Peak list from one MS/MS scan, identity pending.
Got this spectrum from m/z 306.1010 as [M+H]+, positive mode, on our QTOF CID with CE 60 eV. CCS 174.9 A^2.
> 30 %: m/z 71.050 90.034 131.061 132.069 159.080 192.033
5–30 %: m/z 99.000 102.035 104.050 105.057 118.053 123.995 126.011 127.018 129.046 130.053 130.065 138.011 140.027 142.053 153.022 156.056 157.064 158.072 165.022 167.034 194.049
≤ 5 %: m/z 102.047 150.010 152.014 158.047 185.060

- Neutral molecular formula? C15H16ClN3O2
- SMILES: O=C(CC1CCCO1)Nc1ccc(Cl)cc1-n1cccn1
